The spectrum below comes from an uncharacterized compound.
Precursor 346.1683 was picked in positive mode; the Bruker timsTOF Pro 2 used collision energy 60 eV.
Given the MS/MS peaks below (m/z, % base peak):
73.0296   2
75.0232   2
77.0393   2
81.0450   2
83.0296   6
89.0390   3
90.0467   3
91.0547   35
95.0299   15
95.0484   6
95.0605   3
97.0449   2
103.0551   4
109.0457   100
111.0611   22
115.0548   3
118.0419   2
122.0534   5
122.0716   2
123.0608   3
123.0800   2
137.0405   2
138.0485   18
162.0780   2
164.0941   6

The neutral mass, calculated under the [M+H]+ assumption, is 346.1683 - 1.0073 = 345.1610 Da.
49 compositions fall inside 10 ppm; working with C17H20FN5O2 (+2.7 ppm; RDBE 10).
Observed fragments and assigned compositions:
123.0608 C8H8F+, loss of C9H13N5O2
122.0534 C8H7F+, loss of C9H14N5O2
111.0611 C7H8F+, loss of C10H13N5O2
109.0457 C7H6F+, loss of C10H15N5O2; fluorobenzyl
95.0299 C6H4F+, loss of C11H17N5O2
91.0547 C7H7+, loss of C10H14FN5O2; benzyl/tropylium
89.0390 C7H5+, loss of C10H16FN5O2
Formula C17H20FN5O2 - structure Cc1nc2ncnn2c(NCc2ccc(COCCO)c(F)c2)c1C.
